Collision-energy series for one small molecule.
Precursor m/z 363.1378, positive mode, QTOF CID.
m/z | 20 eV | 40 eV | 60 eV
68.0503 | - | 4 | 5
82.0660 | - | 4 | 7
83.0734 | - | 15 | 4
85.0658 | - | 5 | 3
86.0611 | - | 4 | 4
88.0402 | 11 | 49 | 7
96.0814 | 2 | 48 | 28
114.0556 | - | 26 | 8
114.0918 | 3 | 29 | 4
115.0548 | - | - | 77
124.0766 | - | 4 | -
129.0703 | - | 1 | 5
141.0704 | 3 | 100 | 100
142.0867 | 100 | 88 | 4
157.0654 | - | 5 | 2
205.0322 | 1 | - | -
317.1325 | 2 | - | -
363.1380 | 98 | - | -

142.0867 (C7H12NO2+) is most intense at low collision energy but is overtaken by 141.0704 (C11H9+) at high collision energy.
{"adduct": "[M+H]+", "fragments": "142.0867 C7H12NO2+, 141.0704 C11H9+, 114.0918 C6H12NO+, 114.0556 C5H8NO2+, 96.0814 C6H10N+, 88.0402 C3H6NO2+, 83.0734 C5H9N+", "formula": "C18H22N2O4S", "smiles": "Cc1ccc2ccccc2c1S(=O)(=O)NC1CCN(CC(=O)O)CC1"}
